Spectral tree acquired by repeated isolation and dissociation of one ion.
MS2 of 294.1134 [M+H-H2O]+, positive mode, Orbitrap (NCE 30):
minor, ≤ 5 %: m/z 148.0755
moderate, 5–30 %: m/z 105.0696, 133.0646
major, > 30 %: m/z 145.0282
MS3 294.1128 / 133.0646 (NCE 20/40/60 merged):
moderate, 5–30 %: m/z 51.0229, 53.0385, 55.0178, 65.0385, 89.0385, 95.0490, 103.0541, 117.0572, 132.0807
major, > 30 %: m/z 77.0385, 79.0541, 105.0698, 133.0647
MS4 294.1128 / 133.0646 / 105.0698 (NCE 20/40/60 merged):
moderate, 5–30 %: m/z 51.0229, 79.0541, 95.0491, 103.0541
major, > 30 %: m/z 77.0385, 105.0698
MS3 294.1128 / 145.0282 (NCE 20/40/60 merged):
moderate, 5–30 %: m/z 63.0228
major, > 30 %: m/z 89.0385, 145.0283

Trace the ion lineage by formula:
C18H16NO3+, minus C9H7NO2 gives C9H9O+, minus CO gives C8H9+
C18H16NO3+, minus C9H11NO gives C9H5O2+
{"formula": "C18H17NO4", "smiles": "c1ccc(C(O)(CNC(=O)c2cc3ccccc3o2)C2CC2)o1"}
